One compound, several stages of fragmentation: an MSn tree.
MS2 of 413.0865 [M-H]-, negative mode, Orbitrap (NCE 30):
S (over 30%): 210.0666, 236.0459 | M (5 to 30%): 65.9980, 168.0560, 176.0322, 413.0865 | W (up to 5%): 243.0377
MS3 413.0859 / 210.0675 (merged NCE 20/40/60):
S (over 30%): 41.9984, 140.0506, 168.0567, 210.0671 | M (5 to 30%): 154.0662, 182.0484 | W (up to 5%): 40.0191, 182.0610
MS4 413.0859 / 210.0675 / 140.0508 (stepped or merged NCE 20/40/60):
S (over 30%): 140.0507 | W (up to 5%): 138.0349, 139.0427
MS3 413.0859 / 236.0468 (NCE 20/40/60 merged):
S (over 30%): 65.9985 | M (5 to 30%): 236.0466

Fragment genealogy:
C20H12F3N4O3-, minus C8H4F3NO2 gives C12H8N3O-
C20H12F3N4O3-, minus C7H6F3NO gives C13H6N3O2-
1. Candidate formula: C20H13F3N4O3
2. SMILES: c1cc(NC(=O)Cc2nnc(-c3ccc4ncccc4c3)o2)ccc1OC(F)(F)F
